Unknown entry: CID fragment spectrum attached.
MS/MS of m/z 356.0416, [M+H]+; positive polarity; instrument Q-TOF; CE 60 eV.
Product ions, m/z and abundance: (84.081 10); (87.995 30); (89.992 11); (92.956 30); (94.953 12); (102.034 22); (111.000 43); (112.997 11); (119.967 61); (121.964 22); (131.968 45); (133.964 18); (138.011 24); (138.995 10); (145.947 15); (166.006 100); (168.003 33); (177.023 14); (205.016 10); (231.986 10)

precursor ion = C15H16Cl2N3OS+
fragments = 166.006 C8H5ClNO+, 138.011 C7H5ClN+, 131.968 C4H3ClNS+, 119.967 C3H3ClNS+, 111.000 C6H4Cl+
formula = C15H15Cl2N3OS
rdbe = 9
smiles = c1(NCc2ncc(Cl)s2)ccc(Cl)cc1C(=O)N1CCCC1
